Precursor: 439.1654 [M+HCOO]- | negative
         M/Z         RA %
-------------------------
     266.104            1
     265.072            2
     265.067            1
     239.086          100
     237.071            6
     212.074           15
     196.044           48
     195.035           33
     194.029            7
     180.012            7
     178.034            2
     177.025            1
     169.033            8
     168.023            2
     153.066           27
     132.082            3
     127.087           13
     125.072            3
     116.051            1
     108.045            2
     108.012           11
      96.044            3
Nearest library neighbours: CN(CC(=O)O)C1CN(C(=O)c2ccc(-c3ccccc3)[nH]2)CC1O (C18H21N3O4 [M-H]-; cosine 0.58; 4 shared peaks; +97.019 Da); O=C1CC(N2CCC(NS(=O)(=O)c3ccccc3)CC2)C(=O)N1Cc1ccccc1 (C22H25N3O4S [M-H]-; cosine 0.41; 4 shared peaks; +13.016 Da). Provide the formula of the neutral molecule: C18H26N4O4S. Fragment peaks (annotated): 239.086 C11H15N2O2S-, 212.074 C10H14NO2S-, 196.044 C9H10NO2S-, 153.066 C7H9N2O2-, 127.087 C6H11N2O-. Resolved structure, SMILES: CN(C)S(=O)(=O)c1cccc2c1CCN(C(=O)NCC1(C)CCC(=O)N1)C2. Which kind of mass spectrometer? Bruker timsTOF Pro 2. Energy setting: 40 eV. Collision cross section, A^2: 195.4.
